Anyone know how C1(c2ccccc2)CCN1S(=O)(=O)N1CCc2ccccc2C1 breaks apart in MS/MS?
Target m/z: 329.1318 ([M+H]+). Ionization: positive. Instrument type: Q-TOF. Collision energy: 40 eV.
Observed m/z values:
        MZ    rel_int annotation
--------------------------------
  132.0817        100    C9H10N+
  178.0310         49   C9H8NOS+
  122.0869         10
  222.0598          8 C11H12NO2S+
  169.0019          7
